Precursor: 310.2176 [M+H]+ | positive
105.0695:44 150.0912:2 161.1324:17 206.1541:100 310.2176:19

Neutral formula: C21H27NO
What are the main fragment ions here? 206.1541 C13H20NO+, 161.1324 C12H17+, 105.0695 C8H9+
Detected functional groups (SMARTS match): amide; benzene ring
In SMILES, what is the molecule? CC(C)Cc1ccc(C(C)C(=O)NC(C)c2ccccc2)cc1
MS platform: Orbitrap ID-X
Collision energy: NCE 20
